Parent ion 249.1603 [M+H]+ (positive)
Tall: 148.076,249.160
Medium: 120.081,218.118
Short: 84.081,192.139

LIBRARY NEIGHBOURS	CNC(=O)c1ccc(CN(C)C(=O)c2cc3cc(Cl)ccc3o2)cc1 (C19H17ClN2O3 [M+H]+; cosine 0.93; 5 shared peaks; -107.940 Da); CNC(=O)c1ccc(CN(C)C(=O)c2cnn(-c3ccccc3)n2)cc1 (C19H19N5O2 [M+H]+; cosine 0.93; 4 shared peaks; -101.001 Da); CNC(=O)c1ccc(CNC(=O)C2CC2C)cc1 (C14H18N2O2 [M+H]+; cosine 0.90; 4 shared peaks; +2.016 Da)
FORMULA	C14H20N2O2
SMILES	CNC(=O)c1ccc(CN(C)C(=O)C(C)C)cc1
INSTRUMENT	Bruker timsTOF Pro 2
COLLISION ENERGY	20 eV
CCS	164.4
